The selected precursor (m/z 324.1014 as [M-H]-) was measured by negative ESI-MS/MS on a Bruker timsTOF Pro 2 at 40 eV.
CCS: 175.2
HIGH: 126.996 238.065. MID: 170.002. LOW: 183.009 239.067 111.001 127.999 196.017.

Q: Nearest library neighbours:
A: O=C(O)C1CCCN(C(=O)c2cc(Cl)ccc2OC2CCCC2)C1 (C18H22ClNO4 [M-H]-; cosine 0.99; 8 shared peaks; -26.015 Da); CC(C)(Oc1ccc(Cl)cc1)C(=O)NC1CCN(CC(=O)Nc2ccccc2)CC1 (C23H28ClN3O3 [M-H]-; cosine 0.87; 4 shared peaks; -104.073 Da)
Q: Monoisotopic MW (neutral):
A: 325.1081
Q: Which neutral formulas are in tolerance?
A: C16H20ClNO4 (+1.8 ppm), C9H17ClFN7O3 (+6.6 ppm), C7H19ClF3N7S (+7.2 ppm), C13H19F3NO3P (+9.9 ppm); 55 CHNOPSFCl formulas within 10 ppm
Q: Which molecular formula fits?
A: C16H20ClNO4
Q: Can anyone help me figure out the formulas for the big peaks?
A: 238.065 C12H13ClNO2-, 170.002 C7H5ClNO2-, 126.996 C6H4ClO-
Q: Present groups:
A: carboxylic acid, amide, benzene ring, piperidine, aryl chloride
Q: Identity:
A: 1-[5-chloro-2-(propan-2-yloxy)benzoyl]piperidine-3-carboxylic acid
Q: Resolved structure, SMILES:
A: CC(C)Oc1ccc(Cl)cc1C(=O)N1CCCC(C(=O)O)C1
